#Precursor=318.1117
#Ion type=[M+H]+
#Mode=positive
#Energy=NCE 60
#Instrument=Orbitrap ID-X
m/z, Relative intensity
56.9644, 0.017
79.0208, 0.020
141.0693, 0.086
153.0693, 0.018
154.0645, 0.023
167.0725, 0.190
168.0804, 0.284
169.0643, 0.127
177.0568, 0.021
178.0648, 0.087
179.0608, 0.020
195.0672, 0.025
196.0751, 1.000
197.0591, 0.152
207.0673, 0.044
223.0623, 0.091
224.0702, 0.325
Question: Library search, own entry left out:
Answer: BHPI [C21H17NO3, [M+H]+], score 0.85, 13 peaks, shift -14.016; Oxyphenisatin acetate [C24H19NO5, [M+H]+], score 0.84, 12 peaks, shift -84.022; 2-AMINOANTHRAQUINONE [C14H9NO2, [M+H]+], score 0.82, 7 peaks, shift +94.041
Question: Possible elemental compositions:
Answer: C10H21FNO7P (+1.4 ppm), C15H15F4NO2 (+1.7 ppm), C12H16F5NO3 (-1.9 ppm), C20H15NO3 (-2.4 ppm), C9H20FN3O6S (-4.0 ppm); 26 CHNOPSFCl formulas within 5 ppm
Question: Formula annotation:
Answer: C20H15NO3
Question: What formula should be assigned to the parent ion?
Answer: C20H16NO3+
Question: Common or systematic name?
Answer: Oxyphenisatin
Question: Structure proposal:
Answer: O=C1Nc2ccccc2C1(c1ccc(O)cc1)c1ccc(O)cc1
